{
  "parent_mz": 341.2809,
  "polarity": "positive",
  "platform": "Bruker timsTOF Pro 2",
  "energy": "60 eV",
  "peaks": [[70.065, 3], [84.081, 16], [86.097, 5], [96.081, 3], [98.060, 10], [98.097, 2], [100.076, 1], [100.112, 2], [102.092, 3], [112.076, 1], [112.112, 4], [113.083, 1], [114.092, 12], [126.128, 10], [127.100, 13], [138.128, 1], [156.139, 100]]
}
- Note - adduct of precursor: [M+H]+
- Fragment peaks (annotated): 156.139 C9H18NO+, 127.100 C7H13NO+, 126.128 C8H16N+, 114.092 C6H12NO+, 112.112 C7H14N+, 98.060 C5H8NO+, 86.097 C5H12N+, 84.081 C5H10N+
- Peak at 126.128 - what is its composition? C8H16N+
- Lost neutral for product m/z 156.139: C10H19NO2
- Elemental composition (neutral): C19H36N2O3
- Equivalents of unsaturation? 3
- Canonical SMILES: CCC1CN(C(CC)C(=O)NCCOC2CCCCCC2)CCO1
